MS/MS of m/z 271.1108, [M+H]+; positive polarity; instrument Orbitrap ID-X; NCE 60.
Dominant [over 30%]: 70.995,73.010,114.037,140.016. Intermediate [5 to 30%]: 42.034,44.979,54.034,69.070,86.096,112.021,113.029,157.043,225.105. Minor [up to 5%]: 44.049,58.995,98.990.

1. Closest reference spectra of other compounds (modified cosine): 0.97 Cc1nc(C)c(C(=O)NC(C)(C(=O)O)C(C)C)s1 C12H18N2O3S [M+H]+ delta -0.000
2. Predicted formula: C12H18N2O3S
3. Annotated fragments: 225.105 C11H17N2OS+; 157.043 C6H9N2OS+; 140.016 C6H6NOS+; 114.037 C5H8NS+; 113.029 C5H7NS+; 112.021 C5H6NS+; 86.096 C5H12N+; 69.070 C5H9+
4. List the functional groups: carboxylic acid; amide; thiazole
5. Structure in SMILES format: CC(CC)C(NC(=O)c1sc(C)nc1C)C(=O)O
